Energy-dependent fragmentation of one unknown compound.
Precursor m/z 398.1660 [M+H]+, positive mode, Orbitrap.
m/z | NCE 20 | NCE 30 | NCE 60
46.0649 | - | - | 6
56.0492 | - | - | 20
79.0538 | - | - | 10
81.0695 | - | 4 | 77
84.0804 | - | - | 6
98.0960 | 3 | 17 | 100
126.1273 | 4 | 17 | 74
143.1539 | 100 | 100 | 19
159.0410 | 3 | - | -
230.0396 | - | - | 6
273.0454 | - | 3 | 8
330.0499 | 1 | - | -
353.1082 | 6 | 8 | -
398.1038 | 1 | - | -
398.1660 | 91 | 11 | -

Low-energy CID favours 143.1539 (C8H19N2+), whereas high-energy CID favours 98.0960 (C6H12N+).
Question: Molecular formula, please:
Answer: C17H21F6N3O
Question: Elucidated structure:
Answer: C1CCCC(NC(=O)Nc2cc(C(F)(F)F)cc(C(F)(F)F)c2)C1N(C)C
